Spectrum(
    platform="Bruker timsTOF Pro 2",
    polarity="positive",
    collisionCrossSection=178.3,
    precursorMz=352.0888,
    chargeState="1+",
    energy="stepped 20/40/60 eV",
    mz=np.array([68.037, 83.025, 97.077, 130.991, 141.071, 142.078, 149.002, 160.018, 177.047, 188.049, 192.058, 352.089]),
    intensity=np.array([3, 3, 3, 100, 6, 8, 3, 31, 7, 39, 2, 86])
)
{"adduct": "[M+H]+", "formula": "C16H18ClN3O2S", "smiles": "CCn1nccc1S(=O)(=O)N1CC=C(c2ccccc2Cl)CC1"}
